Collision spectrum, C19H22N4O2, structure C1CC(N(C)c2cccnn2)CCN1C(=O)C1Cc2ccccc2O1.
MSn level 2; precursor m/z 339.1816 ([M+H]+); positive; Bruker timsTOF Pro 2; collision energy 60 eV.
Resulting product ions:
large (>30%): 91.0547
medium (5-30%): 84.0809	110.0721	119.0495
small (<5%): 81.0453	82.0652
Collision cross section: 174.5
